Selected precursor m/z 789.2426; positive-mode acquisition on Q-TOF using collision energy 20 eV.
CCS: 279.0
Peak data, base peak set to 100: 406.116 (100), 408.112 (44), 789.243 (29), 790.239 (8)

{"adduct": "[2M+Na]+", "neutral_mass": "383.1261", "formula": "C18H18ClN7O", "fragments": "406.116 C18H18ClN7NaO+"}
